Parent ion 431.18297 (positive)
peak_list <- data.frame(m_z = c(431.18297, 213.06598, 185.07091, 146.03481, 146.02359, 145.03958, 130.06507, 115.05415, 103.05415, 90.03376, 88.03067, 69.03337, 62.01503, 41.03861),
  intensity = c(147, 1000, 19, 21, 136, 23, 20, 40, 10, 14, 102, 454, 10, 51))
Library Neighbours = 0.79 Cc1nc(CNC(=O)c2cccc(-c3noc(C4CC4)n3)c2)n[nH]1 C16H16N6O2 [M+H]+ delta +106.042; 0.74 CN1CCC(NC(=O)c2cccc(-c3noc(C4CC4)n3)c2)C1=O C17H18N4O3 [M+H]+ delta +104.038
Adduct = [M+H]+
Formula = C23H22N6O3
Precursor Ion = C23H23N6O3+
Fragments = 213.06598 C12H9N2O2+; 88.03067 C7H4+; 69.03337 C4H5O+; 41.03861 C3H5+
Rdbe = 16
Smiles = O=C(c1ccc(-c2noc(C3CC3)n2)cc1)N1CCCN(c2nc3ncccc3o2)CC1
Name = 1-[4-(5-CYCLOPROPYL-1,2,4-OXADIAZOL-3-YL)BENZOYL]-4-{[1,3]OXAZOLO[4,5-B]PYRIDIN-2-YL}-1,4-DIAZEPANE
Instrument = Orbitrap ID-X, MSn scans merged into one pseudo-MS2
Collision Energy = NCE 20/30/40/60 merged
